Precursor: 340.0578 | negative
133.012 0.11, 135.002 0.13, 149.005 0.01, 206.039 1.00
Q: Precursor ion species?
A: [M-H]-
Q: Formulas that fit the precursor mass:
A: C9H17ClN5O5P (-1.5 ppm), C17H15N3OS2 (-1.7 ppm), C12H15F3NO5P (+3.2 ppm), C9H20Cl2F2N3O2P (+3.7 ppm); 49 CHNOPSFCl formulas within 5 ppm
Q: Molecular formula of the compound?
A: C17H15N3OS2
Q: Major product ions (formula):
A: 206.039 C9H8N3OS-, 135.002 C6H3N2S-, 133.012 C8H5S-
Q: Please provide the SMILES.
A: CC(O)(CNc1nc2cnccc2s1)c1cc2ccccc2s1
Q: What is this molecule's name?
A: 2-(1-benzothiophen-2-yl)-1-({[1,3]thiazolo[4,5-c]pyridin-2-yl}amino)propan-2-ol
Q: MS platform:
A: Orbitrap ID-X
Q: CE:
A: NCE 30%
